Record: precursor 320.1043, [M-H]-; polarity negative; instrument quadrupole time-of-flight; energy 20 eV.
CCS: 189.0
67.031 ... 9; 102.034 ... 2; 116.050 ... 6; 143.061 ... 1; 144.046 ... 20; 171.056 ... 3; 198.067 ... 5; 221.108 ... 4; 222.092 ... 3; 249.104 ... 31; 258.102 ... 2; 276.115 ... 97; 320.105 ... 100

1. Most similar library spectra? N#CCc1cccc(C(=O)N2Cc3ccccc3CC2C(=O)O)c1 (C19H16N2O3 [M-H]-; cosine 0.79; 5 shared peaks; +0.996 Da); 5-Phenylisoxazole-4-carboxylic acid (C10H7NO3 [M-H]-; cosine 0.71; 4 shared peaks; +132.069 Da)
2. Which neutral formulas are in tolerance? C18H15N3O3 (+0.7 ppm), C16H17F2N3S (+1.4 ppm), C14H19F3NO2P (+3.2 ppm); 53 CHNOPSFCl formulas within 10 ppm
3. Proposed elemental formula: C18H15N3O3
4. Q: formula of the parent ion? C18H14N3O3-
5. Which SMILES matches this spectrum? O=C(O)c1ccc(C(=O)NCc2ccccc2-n2cccn2)cc1
